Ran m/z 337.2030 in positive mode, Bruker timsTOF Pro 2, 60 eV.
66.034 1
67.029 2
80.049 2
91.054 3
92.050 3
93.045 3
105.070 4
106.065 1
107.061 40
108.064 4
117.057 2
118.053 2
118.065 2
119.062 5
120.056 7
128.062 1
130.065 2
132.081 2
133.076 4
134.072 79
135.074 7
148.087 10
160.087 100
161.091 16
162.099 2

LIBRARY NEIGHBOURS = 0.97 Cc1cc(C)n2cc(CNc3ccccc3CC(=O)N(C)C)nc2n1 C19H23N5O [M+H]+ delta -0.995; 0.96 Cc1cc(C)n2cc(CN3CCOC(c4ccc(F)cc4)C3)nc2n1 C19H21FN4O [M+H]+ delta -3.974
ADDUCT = [M+H]+
CANDIDATE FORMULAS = C20H24N4O (+2.1 ppm), C15H30FN2O3P (-6.2 ppm), C14H29ClN4O3 (+8.6 ppm); 25 CHNOPSFCl formulas within 10 ppm
FORMULA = C20H24N4O
SMILES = Cc1cc(C)n2cc(CN3CC(C)OC(c4ccccc4)C3)nc2n1
